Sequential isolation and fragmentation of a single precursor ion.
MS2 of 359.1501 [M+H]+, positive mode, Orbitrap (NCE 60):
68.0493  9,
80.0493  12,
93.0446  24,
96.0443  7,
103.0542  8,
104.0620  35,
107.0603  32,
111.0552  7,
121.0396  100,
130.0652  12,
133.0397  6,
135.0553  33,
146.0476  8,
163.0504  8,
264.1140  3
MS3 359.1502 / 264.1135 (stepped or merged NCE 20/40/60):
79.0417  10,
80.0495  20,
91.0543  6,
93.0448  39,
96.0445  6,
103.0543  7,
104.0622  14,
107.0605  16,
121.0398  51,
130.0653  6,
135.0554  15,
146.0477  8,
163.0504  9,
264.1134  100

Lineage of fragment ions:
C21H19N4O2+, minus C5H5NO gives C16H14N3O+
Formula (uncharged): C21H18N4O2
Identify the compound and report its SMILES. Nc1ncccc1-c1cc(Cc2ccc(COc3ccccn3)cc2)no1
